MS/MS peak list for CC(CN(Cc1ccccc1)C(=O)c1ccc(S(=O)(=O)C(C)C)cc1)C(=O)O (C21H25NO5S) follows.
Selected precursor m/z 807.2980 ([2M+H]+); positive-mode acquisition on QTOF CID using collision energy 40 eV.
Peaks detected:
strong (>30%): 91.0547 [C7H7+] 386.1424 [C21H24NO4S+] 404.1528 [C21H26NO5S+]
medium (5-30%): 296.0961 [C14H18NO4S+]
